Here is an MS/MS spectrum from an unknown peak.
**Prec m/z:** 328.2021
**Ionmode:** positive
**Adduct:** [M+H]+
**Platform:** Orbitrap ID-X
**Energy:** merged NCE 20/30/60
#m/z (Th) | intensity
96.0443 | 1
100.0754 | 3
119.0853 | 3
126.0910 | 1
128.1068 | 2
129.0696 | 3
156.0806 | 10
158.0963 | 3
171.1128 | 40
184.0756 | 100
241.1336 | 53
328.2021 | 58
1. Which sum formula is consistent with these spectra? C19H25N3O2
2. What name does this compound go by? 1-METHYL-N-[3-(MORPHOLIN-4-YL)PROPYL]-4-PHENYL-1H-PYRROLE-2-CARBOXAMIDE
3. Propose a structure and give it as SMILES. Cn1cc(-c2ccccc2)cc1C(=O)NCCCN1CCOCC1
